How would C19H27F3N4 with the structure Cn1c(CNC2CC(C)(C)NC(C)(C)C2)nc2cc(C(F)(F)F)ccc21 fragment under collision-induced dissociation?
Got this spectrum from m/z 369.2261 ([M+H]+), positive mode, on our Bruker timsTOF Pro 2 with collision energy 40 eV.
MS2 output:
84.082:4 140.144:27 157.017:9 169.171:11 201.064:54 213.065:100 230.091:14 240.091:4 256.107:20 296.138:5
Ion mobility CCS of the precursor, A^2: 186.1
